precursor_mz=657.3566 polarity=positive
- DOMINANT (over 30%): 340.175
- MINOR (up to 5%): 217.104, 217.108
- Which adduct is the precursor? [2M+Na]+
- What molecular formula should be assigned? C16H23N5O2
- Main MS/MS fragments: 340.175 C16H23N5NaO2+
- What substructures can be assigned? amide; urea; pyrrolidine; pyrazole
- Assigned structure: CC(=O)Nc1ccn(C2CCN(C(=O)NC3C=CCCC3)C2)n1
- MS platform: Bruker timsTOF Pro 2
- CE: 40 eV
- CCS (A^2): 250.6
